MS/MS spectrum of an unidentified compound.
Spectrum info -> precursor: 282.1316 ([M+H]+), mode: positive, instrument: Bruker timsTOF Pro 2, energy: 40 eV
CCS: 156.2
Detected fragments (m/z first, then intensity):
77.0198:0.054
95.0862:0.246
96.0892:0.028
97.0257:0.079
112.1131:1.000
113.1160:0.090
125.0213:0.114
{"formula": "C12H18F3NO3", "smiles": "CC1CCC(NC(=O)CCC(F)(F)F)(C(=O)O)CC1"}
